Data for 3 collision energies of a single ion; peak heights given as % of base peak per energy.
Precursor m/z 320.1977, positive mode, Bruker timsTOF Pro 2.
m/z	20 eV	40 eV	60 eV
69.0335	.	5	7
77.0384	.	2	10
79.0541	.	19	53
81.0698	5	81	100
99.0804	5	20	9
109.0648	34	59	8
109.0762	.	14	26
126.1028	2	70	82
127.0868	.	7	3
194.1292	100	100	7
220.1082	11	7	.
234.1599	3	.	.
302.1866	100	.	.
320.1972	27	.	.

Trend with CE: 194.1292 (C10H16N3O+) dominant early, 81.0698 (C6H9+) dominant late.
Question: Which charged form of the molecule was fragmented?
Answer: [M+H]+
Question: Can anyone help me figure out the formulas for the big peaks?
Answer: 302.1866 C17H24N3O2+, 220.1082 C11H14N3O2+, 194.1292 C10H16N3O+, 126.1028 C6H12N3+, 109.0762 C6H9N2+, 109.0648 C7H9O+, 99.0804 C6H11O+, 81.0698 C6H9+
Question: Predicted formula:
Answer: C17H25N3O3
Question: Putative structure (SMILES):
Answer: O=C(N1CCCC(c2noc(C3CC3)n2)C1)C1(O)CCCCC1
